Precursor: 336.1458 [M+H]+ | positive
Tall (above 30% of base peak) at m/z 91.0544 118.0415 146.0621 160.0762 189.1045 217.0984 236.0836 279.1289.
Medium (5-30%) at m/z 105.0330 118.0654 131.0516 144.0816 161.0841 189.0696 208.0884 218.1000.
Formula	C18H17N5O2
Fragments	279.1289 C16H15N4O+, 236.0836 C14H10N3O+, 217.0984 C12H13N2O2+, 189.1045 C11H13N2O+, 160.0762 C10H10NO+, 146.0621 C9H8NO+, 118.0415 C6H4N3+, 91.0544 C7H7+
Smiles	c1cc(C(=O)N2CCNC(=O)C2)ccc1CNc1cc(C#N)ccn1
Instrument	Bruker timsTOF Pro 2
Collision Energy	40 eV
Ccs	262.0
